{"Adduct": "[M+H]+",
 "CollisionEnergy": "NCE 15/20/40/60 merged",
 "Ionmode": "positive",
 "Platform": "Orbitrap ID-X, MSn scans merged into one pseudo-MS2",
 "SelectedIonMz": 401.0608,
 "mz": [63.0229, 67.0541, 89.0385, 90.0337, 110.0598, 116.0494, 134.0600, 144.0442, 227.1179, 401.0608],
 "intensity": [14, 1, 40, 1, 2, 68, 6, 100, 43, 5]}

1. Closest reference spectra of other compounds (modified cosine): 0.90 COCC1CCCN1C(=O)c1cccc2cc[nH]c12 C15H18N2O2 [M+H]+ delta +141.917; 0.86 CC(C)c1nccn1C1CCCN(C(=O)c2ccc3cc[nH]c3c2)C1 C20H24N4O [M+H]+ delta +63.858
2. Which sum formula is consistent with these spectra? C18H17BrN4O2
3. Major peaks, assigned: 227.1179 C14H15N2O+; 144.0442 C9H6NO+; 116.0494 C8H6N+
4. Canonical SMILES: O=C(c1cc2ccccn2c1)N1CCCC(Oc2ncc(Br)cn2)C1
